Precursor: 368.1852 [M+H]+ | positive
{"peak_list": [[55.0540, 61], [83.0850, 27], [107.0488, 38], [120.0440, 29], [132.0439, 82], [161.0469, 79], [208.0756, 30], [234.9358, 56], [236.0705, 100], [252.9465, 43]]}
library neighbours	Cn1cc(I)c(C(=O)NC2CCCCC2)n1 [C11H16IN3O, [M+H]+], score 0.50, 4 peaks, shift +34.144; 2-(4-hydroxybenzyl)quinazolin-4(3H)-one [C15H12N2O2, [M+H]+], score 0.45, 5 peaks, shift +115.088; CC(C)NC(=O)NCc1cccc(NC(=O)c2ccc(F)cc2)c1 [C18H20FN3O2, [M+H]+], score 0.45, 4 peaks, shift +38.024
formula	C22H25NO4
fragments	236.0705 C15H10NO2+, 161.0469 C9H7NO2+, 132.0439 C8H6NO+, 107.0488 C7H7O+, 55.0540 C4H7+
smiles	C1(c2ccc(OCC(=O)Nc3ccccc3C(=O)OC)cc2)CCCCC1
instrument	Orbitrap ID-X
collision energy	NCE 60
